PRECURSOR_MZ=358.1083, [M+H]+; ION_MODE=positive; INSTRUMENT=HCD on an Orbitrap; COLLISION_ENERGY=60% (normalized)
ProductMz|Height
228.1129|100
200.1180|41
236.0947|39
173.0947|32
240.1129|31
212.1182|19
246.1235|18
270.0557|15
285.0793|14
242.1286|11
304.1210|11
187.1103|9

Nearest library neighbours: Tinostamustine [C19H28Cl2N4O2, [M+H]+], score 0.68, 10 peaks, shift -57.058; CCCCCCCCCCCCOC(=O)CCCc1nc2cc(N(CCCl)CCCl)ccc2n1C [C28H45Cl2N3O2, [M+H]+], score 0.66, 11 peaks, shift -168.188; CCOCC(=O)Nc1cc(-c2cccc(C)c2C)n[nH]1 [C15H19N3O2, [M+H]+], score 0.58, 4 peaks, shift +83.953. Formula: C16H21Cl2N3O2. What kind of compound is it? Benzimidazoles. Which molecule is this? Bendamustine. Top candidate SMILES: Cn1c(CCCC(=O)O)nc2cc(N(CCCl)CCCl)ccc21.
